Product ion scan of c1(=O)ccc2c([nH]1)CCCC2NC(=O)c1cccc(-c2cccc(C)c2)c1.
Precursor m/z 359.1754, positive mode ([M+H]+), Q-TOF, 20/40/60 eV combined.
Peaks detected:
large (above 30% of base peak): 148.0763; 359.1758; 130.0655; 103.0544
medium (5-30%): 169.1018; 212.1075
small (below 5%): 77.0387; 120.0812; 133.0527; 154.0779; 167.0859
Collision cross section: 202.7
